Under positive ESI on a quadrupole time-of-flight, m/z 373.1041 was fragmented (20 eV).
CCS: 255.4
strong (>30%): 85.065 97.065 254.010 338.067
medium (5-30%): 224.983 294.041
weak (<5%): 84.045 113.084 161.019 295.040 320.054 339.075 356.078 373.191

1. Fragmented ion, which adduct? [M+NH4]+
2. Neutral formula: C13H16F3NO5S
3. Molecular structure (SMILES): CC1OCCC1(O)CNS(=O)(=O)c1cccc(OC(F)(F)F)c1
4. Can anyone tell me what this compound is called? N-[(3-hydroxy-2-methyloxolan-3-yl)methyl]-3-(trifluoromethoxy)benzene-1-sulfonamide
